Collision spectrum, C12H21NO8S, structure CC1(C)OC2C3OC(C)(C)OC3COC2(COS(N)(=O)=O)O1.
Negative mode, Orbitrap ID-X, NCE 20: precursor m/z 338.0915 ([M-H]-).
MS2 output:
abundant (>30%): 338.090 [C12H20NO8S-]. less abundant (5-30%): 77.965 95.975.
